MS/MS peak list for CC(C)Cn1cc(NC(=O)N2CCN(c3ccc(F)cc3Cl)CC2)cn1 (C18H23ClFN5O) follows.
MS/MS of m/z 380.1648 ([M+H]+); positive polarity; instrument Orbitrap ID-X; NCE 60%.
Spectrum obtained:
44.0495 <3>(C2H6N+) 55.0290 <6>(C2H3N2+) 57.0698 <50>(C4H9+) 82.0399 <4>(C3H4N3+) 110.0348 <100>(C4H4N3O+) 136.0557 <3>(C8H7FN+) 137.0635 <8>(C8H8FN+) 166.0976 <7>(C8H12N3O+) 172.0325 <21>(C8H8ClFN+) 215.0749 <3>(C10H13ClFN2+)
